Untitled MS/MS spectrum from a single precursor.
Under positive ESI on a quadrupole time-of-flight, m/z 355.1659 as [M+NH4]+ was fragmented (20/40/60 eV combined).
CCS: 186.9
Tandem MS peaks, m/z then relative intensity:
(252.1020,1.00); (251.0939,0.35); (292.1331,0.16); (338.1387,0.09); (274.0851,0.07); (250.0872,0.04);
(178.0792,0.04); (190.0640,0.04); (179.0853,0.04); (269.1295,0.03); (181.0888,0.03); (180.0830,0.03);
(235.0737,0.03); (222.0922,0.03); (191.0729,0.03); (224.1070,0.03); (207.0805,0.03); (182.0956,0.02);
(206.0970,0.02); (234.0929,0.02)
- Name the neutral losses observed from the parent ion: H3N (ammonia from the adduct) to 338.1387
- What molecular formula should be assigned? C20H19NO4
- Compound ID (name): 2-{[5-(3-cyano-4-methylphenyl)-2,3-dihydro-1-benzofuran-6-yl]oxy}-2-methylpropanoic acid
- Proposed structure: Cc1ccc(-c2cc3c(cc2OC(C)(C)C(=O)O)OCC3)cc1C#N
